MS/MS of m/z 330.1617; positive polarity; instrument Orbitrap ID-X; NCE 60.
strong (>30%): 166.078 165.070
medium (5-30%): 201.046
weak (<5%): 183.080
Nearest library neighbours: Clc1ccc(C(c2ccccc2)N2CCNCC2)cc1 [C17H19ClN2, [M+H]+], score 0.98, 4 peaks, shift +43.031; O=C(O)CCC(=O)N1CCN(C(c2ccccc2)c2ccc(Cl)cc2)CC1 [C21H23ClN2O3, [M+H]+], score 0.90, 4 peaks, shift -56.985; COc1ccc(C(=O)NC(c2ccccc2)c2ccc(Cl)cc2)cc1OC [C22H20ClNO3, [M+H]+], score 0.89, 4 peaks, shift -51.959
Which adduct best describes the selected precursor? [M+H]+
Formula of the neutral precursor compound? C20H24ClNO
What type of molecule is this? Diphenylmethanes
Can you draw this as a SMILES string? Clc1ccc(C(OCCN2CCCCC2)c2ccccc2)cc1
Name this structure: cloperastine
